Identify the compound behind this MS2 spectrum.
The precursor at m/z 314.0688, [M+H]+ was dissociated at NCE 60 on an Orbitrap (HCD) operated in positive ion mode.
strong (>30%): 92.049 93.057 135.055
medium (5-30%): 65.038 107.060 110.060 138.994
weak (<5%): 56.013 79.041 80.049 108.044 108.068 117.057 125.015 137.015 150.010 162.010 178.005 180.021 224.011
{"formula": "C16H12ClN3O2", "smiles": "O=C(NCc1cccnc1)c1cc(-c2ccccc2Cl)on1", "name": "5-(2-chlorophenyl)-N-(pyridin-3-ylmethyl)-1,2-oxazole-3-carboxamide"}
